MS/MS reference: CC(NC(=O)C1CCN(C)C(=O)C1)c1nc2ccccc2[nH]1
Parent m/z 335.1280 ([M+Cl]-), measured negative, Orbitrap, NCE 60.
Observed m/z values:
41.9981 : 42 CNO- | 98.0605 : 3 C5H8NO- | 117.0453 : 20 C7H5N2- | 137.0715 : 4 C7H9N2O- | 143.0608 : 83 C9H7N2- | 155.0819 : 70 C7H11N2O2- | 160.0873 : 100 C9H10N3-
